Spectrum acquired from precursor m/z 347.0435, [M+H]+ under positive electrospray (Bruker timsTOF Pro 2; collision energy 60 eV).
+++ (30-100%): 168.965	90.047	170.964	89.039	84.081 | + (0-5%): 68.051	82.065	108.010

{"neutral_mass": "346.0351", "precursor_ion": "C13H20BrN2O2S+", "diagnostic_ions": "84.081 = tetrahydropyridinium (piperidine type)", "formula": "C13H19BrN2O2S", "rdbe": "5", "groups": "secondary amine; sulfonamide; benzene ring; piperidine; aryl bromide", "name": "N-[(2-bromophenyl)methyl]-1-methanesulfonylpiperidin-4-amine", "smiles": "CS(=O)(=O)N1CCC(NCc2ccccc2Br)CC1"}
